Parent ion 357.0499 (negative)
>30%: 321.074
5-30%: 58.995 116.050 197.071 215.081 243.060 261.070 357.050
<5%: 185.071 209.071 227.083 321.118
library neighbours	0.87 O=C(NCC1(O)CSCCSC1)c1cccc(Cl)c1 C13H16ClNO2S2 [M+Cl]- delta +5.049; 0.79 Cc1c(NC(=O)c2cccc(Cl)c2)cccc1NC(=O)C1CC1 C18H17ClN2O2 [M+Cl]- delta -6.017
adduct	[M+Cl]-
candidate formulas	C10H11ClN10O (-0.3 ppm), C15H18N2O2S2 (-1.5 ppm), C9H15ClF4N4O2 (-4.6 ppm); 43 CHNOPSFCl formulas within 5 ppm
formula	C15H18N2O2S2
precursor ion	C15H18ClN2O2S2-
smiles	O=C(NCC1(O)CSCCSC1)c1cc2ccccc2[nH]1
name	N-[(6-hydroxy-1,4-dithiepan-6-yl)methyl]-1H-indole-2-carboxamide
instrument	Orbitrap ID-X
collision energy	merged NCE 20/30/60
